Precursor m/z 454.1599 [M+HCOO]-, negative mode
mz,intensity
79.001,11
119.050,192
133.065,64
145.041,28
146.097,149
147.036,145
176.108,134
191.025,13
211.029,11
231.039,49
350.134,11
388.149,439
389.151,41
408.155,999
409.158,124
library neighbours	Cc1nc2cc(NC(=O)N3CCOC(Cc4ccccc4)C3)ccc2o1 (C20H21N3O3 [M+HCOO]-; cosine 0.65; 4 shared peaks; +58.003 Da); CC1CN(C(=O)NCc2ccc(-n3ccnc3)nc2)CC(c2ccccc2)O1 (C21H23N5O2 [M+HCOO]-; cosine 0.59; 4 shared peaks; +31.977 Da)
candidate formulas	C20H22F3N3O3 (+0.9 ppm), C13H28FNO12 (+5.2 ppm), C15H29Cl2N7S (+8.5 ppm); 134 CHNOPSFCl formulas within 10 ppm
formula	C20H22F3N3O3
fragments	408.155 C20H21F3N3O3-, 231.039 C9H6F3N2O2-, 176.108 C11H14NO-, 146.097 C10H12N-, 133.065 C9H9O-, 119.050 C8H7O-
neutral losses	CH2O2 (formic acid from the adduct) to 408.155
smiles	CC1(c2ccccc2)CN(C(=O)NCc2cccnc2OCC(F)(F)F)CCO1
instrument	Bruker timsTOF Pro 2
collision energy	stepped 20/40/60 eV
ccs	205.2
